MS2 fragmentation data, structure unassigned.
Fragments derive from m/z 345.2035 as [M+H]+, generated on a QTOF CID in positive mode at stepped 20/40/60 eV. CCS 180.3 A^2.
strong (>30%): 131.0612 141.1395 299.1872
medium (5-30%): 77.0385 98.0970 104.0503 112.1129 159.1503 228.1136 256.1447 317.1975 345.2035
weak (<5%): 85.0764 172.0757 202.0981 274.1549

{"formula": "C17H24N6O2", "smiles": "CC(C)(O)CN1CCN(C(=O)Cc2ccc(-n3cnnn3)cc2)CC1"}
